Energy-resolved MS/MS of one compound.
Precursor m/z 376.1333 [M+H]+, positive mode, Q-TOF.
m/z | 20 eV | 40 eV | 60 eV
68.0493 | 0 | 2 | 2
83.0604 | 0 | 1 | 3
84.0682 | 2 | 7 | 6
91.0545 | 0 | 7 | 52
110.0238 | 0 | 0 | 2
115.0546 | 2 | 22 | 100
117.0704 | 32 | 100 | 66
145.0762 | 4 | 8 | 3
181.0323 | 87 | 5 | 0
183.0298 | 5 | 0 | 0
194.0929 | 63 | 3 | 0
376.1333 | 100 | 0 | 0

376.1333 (C18H22N3O4S+) dominates at low energy and 115.0546 (C9H7+) at high energy.
1. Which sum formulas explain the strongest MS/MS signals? 194.0929 C9H12N3O2+, 181.0323 C9H9O2S+, 117.0704 C9H9+, 115.0546 C9H7+, 91.0545 C7H7+
2. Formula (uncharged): C18H21N3O4S
3. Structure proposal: Cc1cc(C(=O)N2CCN(S(=O)(=O)c3ccc4c(c3)CCC4)CC2)on1
4. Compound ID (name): 1-(2,3-dihydro-1H-indene-5-sulfonyl)-4-(3-methyl-1,2-oxazole-5-carbonyl)piperazine
